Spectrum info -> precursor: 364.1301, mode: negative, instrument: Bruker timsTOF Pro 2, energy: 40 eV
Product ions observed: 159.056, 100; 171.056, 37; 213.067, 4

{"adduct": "[M-H]-", "neutral_mass": "365.1376", "formula": "C20H19N3O4", "fragments": "213.067 C12H9N2O2-, 171.056 C10H7N2O-, 159.056 C9H7N2O-", "groups": "amide; benzene ring; pyrimidine", "smiles": "O=C(CCCc1nc2ccccc2c(=O)[nH]1)NCc1ccc2c(c1)OCO2"}
